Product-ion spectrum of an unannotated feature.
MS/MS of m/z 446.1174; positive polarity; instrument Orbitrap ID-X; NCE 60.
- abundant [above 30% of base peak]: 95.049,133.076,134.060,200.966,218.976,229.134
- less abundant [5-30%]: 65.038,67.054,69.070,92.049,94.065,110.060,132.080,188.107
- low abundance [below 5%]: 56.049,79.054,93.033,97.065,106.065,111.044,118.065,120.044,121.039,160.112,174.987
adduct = [M+H]+
formula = C20H24BrN5O2
groups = amide, benzene ring, pyrazole, aryl bromide
smiles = CC(=NNC(=O)c1nn(C)c(C)c1Br)c1ccc(NC(=O)C2CCCC2)cc1
